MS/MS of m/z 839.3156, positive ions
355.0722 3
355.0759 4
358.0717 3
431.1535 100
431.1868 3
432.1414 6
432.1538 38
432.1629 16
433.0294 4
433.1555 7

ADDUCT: [2M+Na]+
FORMULA: C22H24N4O2S
INSTRUMENT: Bruker timsTOF Pro 2
COLLISION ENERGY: 40 eV
CCS: 270.9
